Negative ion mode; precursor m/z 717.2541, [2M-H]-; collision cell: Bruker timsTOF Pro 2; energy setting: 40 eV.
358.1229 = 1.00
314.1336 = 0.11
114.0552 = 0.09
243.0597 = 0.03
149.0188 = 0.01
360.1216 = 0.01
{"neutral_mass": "359.1304", "formula": "C18H21N3O3S", "groups": "carboxylic acid; amide; benzene ring; piperidine; pyrrolidine; thiazole", "smiles": "O=C(O)C1CCCN1C(=O)C1CCN(c2nc3ccccc3s2)CC1"}
